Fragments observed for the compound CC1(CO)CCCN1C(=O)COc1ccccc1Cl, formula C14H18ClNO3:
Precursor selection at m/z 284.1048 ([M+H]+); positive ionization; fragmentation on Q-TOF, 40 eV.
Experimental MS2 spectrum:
5–30 % | 77.039, 79.055, 81.071, 82.067, 96.082, 97.089, 98.097, 99.081, 110.097
> 30 % | 111.000, 113.016, 141.011
